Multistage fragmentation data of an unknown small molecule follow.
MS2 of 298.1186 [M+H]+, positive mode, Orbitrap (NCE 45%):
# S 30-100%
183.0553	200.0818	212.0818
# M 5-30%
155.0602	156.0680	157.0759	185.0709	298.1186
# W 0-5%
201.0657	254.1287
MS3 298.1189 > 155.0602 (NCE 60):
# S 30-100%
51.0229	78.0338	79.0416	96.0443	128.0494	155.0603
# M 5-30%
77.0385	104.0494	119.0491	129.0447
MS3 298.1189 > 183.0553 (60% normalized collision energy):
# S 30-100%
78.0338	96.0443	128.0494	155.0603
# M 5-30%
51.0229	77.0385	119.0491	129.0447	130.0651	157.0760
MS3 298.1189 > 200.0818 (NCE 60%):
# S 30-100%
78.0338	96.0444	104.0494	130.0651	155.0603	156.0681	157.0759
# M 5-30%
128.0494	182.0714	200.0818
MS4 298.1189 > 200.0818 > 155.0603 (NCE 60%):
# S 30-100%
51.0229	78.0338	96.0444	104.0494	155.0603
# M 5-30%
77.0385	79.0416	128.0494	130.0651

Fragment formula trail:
C16H16N3O3+ -(C6H9NO3)-> C10H7N2+
C16H16N3O3+ -(C5H9NO2)-> C11H7N2O+
C16H16N3O3+ -(C5H6O2)-> C11H10N3O+ -(CH3NO)-> C10H7N2+
Q: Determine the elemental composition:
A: C16H15N3O3
Q: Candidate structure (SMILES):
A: c1cccc(-c2ccc(C(=O)NCC3(C(=O)O)CC3)cn2)n1
